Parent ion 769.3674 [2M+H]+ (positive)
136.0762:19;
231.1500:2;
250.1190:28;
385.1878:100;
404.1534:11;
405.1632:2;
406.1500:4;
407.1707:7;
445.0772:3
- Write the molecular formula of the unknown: C20H24N4O4
- functional_groups: amide; lactam; methoxy; benzene ring; piperidine
- What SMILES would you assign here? COc1cccc(N2CC(C(=O)N3CCC(c4nc(C)no4)CC3)CC2=O)c1
- Instrument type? Bruker timsTOF Pro 2
- Collision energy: 40 eV
- Collision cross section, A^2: 277.4
